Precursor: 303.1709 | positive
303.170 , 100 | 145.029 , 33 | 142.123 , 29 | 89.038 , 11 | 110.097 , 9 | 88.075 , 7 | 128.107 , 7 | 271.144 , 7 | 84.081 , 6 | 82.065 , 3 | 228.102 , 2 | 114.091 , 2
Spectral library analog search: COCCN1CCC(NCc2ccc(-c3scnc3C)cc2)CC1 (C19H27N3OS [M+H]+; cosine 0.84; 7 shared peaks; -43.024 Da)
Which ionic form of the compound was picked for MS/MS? [M+H]+
Determine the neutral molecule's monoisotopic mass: 302.1630
Which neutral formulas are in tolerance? C10H22N8OS (-0.3 ppm), C17H22N2O3 (+1.9 ppm), C11H23N6O2P (+5.3 ppm), C10H19FN8O2 (+7.0 ppm), C17H22F4 (-7.1 ppm); 20 CHNOPSFCl formulas within 10 ppm
Which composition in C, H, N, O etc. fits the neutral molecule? C17H22N2O3
Top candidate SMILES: COCCN1CCCC1CNC(=O)c1cc2ccccc2o1
Instrument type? Bruker timsTOF Pro 2
Which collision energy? 20/40/60 eV combined
CCS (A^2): 173.9
